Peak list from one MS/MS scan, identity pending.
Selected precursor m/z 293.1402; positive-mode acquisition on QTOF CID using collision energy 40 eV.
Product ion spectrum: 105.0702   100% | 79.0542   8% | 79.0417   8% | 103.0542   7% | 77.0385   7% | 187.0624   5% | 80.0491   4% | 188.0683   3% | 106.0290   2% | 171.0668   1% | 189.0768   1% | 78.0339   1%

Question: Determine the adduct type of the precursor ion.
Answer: [M+H]+
Question: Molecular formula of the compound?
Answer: C17H16N4O
Question: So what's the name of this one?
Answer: N-{1-[(4-methylphenyl)methyl]-1H-pyrazol-5-yl}pyridine-3-carboxamide
Question: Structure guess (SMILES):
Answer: Cc1ccc(Cn2nccc2NC(=O)c2cccnc2)cc1
